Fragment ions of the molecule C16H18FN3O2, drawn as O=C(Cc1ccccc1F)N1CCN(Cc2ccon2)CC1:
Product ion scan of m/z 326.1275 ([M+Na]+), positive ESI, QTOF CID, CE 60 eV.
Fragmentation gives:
over 30%: m/z 109.045 [C7H6F+]
5 to 30%: m/z 70.065 [C4H8N+], 99.092 [C5H11N2+]
up to 5%: m/z 83.030, 84.068 [C4H8N2+], 97.077 [C5H9N2+], 115.052, 206.097 [C12H13FNO+]
CCS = 164.4
